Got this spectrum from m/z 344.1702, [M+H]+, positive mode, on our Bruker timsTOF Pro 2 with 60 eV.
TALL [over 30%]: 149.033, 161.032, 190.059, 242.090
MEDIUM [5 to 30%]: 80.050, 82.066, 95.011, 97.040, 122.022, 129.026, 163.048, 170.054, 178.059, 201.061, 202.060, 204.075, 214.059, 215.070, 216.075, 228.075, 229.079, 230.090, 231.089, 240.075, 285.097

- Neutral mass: 343.1620
- MolecularFormula: C15H20F3N5O
- Which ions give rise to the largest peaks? 285.097 C12H12F3N4O+, 242.090 C11H11F3N3+, 190.059 C7H7F3N3+, 161.032 C6H4F3N2+, 149.033 C5H4F3N2+
- What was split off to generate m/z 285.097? C3H9N
- Resolved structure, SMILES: Cc1nc(N2CCC3C(C2)NC(=O)N3C(C)C)cc(C(F)(F)F)n1
